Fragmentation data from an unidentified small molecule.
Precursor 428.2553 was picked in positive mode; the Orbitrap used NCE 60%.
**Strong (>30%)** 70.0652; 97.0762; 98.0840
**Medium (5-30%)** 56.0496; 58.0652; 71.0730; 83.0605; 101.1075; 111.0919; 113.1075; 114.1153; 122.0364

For [M+H]+ the neutral molecule weighs 428.2553 - 1.0073 = 427.2480.
formula_candidates=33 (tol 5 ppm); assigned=C24H33N3O4; error=+2.1 ppm; rdbe=10
Assign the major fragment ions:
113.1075 C6H13N2+, loss of C18H21NO4
111.0919 C6H11N2+, loss of C18H23NO4
98.0840 C5H10N2+, loss of C19H24NO4
97.0762 C5H9N2+, loss of C19H25NO4
70.0652 C4H8N+, loss of C20H26N2O4
58.0652 C3H8N+, loss of C21H26N2O4
56.0496 C3H6N+, loss of C21H28N2O4
So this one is ranolazine, C24H33N3O4, with SMILES COc1ccccc1OCC(O)CN1CCN(CC(=O)Nc2c(C)cccc2C)CC1.
FYI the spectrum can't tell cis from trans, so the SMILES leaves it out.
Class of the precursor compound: Benzenoids > Phenol ethers > Anisoles
